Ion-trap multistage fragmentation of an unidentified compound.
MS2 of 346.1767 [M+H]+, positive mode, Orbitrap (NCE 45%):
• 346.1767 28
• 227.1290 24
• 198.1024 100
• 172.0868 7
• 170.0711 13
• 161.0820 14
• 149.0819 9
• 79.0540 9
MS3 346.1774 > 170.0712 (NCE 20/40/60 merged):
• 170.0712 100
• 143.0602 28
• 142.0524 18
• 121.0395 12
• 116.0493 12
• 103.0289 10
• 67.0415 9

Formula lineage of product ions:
C19H20N7+ -(C9H12N4)-> C10H8N3+
Chemical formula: C19H19N7
Elucidated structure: Cn1c(N2CCC3CN(c4ccc(C#N)cn4)CC32)nc2cccnc21
